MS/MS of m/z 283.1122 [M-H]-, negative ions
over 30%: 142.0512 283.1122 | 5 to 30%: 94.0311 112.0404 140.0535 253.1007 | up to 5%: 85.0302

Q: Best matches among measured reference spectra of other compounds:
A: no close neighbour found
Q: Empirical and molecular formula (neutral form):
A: C13H20N2O3S
Q: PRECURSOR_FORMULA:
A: C13H19N2O3S-
Q: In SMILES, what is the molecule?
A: OCC1(CNC(=O)c2cnc(C(C)(C)C)s2)COC1
Q: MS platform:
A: Bruker timsTOF Pro 2
Q: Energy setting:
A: 20 eV
Q: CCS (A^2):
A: 183.6
